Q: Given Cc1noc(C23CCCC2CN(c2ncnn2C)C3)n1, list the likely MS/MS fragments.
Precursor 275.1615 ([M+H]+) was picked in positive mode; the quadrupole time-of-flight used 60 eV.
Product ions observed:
Strong, above 30% of base peak: [77.0385, 91.0542 [C7H7+], 99.0667 [C3H7N4+], 111.0668 [C4H7N4+]]
Medium, 5-30%: [79.0542 [C6H7+], 81.0698 [C6H9+], 93.0700 [C7H9+], 109.0504 [C4H5N4+]]
